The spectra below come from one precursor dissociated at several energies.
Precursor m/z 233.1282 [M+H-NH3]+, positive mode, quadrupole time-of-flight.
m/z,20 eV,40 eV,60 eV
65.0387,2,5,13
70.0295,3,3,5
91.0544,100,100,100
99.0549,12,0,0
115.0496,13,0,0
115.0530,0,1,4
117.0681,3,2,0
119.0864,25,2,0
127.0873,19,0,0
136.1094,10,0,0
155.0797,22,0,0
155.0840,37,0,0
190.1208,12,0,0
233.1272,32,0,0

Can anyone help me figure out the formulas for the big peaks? 190.1208 C12H16NO+; 155.0797 C7H11N2O2+; 136.1094 C9H14N+; 127.0873 C6H11N2O+; 119.0864 C9H11+; 115.0496 C4H7N2O2+; 99.0549 C4H7N2O+; 91.0544 C7H7+. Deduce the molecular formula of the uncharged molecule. C13H19N3O2. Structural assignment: CC(NC(N)=O)C(=O)NCCCc1ccccc1. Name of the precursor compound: 2-(carbamoylamino)-N-(3-phenylpropyl)propanamide.
